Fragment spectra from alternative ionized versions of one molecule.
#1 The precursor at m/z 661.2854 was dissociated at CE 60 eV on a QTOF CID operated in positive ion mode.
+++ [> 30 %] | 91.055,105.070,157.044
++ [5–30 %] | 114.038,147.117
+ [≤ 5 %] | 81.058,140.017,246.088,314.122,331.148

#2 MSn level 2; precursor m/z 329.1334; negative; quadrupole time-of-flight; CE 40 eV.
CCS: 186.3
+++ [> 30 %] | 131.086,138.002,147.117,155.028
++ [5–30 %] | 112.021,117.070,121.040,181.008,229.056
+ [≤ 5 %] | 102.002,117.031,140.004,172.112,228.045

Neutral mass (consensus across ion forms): 330.1391 from 661.2854 as [2M+H]+, 330.1407 from 329.1334 as [M-H]-
Formula: C18H22N2O2S
Fragments: from the [M-H]- precursor, 229.056 C13H11NOS-; 155.028 C6H7N2OS-; 147.117 C11H15-; 138.002 C6H4NOS-; 131.086 C10H11-
Smiles: CC(CC)C(C(=O)Nc1cc(C(N)=O)sc1C)c1ccccc1
